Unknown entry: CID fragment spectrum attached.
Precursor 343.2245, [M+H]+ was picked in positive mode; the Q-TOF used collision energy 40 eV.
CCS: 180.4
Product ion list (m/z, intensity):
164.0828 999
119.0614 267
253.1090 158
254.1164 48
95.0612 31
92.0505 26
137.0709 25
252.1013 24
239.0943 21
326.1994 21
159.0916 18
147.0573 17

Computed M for [M+H]+: 343.2245 - 1.0073 = 342.2172
Searched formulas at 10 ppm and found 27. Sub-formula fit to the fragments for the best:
C18H26N6O +1.2 ppm, 88%
C15H27FN6O2 -2.1 ppm, 84%
C16H31N4O2P -3.6 ppm, 84%
C15H30N6OS -8.6 ppm, 83%
Fragments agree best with C18H26N6O, which has 9 rings plus double bonds and a +1.2 ppm error.
So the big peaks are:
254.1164 C14H14N4O+, loss of C4H13N2
253.1090 C14H13N4O+, loss of C4H14N2
164.0828 C8H10N3O+, loss of C10H17N3
119.0614 C7H7N2+, loss of C11H20N4O
95.0612 C5H7N2+, loss of C13H20N4O
Structural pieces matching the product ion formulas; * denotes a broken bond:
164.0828 *CN(C)c1ccnc(C(N)=O)c1
119.0614 *CN(C)c1ccnc(*)c1
95.0612 *C(*)c1ccnn1C
These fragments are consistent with 4-[methyl({[(2R,3S)-1-methyl-2-(1-methyl-1H-pyrazol-5-yl)piperidin-3-yl]methyl})amino]pyridine-2-carboxamide, C18H26N6O (CN(CC1CCCN(C)C1c1ccnn1C)c1ccnc(C(N)=O)c1).
